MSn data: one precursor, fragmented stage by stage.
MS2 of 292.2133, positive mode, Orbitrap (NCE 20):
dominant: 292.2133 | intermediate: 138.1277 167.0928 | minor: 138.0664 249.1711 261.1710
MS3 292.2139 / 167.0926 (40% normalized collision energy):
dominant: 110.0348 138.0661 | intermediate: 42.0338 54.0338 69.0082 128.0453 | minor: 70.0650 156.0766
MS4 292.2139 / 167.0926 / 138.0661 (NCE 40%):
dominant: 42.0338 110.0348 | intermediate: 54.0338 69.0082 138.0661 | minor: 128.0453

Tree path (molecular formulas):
C15H26N5O+, minus C8H15N gives C7H11N4O+, minus CH3N gives C6H8N3O+
{"adduct": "[M+H]+", "formula": "C15H25N5O", "name": "8-(2-ethyl-5-methyl-2H-1,2,3-triazole-4-carbonyl)-1-methyl-1,8-diazaspiro[4.5]decane", "smiles": "CCn1nc(C)c(C(=O)N2CCC3(CCCN3C)CC2)n1"}
